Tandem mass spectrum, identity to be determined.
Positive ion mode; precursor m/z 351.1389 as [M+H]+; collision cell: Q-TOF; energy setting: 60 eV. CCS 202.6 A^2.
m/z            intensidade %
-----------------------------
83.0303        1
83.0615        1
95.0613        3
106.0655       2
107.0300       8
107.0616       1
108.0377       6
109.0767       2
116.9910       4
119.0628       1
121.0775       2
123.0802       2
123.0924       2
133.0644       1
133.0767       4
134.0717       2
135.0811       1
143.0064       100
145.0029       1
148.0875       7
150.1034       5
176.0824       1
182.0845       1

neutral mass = 350.1310
precursor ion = C17H21ClFN4O+
fragments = 148.0875 C8H10N3+, 143.0064 C7H5ClF+, 107.0300 C7H4F+
formula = C17H20ClFN4O
rdbe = 9
groups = lactam, secondary amine, benzene ring, pyrazole, aryl fluoride, aryl chloride
smiles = CN1C(=O)CCC(NCc2cc(Cl)ccc2F)C1c1ccnn1C
